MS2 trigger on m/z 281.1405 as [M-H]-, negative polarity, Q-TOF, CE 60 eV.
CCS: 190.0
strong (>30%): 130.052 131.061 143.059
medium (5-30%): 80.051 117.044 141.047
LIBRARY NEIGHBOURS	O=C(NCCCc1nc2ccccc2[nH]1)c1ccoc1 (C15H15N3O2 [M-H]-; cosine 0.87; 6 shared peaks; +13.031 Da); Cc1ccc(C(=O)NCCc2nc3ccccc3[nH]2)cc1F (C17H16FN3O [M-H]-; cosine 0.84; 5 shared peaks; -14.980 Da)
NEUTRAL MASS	282.1481
CANDIDATE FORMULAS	C16H26S2 (+0.7 ppm), C16H18N4O (-1.0 ppm), C13H27FOS2 (-3.4 ppm), C13H24F2O2S (+4.5 ppm), C10H20F2N4O3 (-9.1 ppm); 19 CHNOPSFCl formulas within 10 ppm
FORMULA	C16H18N4O
FRAGMENTS	143.059 C9H7N2-; 131.061 C8H7N2-; 130.052 C8H6N2-; 117.044 C7H5N2-; 80.051 C5H6N-
RDBE	10
SMILES	n1c(CCN(C)C(=O)c2cccn2C)[nH]c2ccccc12
